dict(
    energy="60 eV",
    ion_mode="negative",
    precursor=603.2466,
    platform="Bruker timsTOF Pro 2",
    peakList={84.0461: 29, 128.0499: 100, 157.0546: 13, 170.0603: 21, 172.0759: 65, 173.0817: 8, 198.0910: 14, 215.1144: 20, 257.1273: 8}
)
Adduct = [2M-H]-
Formula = C16H18N2O4
Fragments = 172.0759 C11H10NO-; 128.0499 C9H6N-; 84.0461 C4H6NO-
Smiles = C(C)(=O)N1CCC(NC(=O)C2(C(=O)O)CC2)c2ccccc21
Name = 1-[(1-acetyl-1,2,3,4-tetrahydroquinolin-4-yl)carbamoyl]cyclopropane-1-carboxylic acid
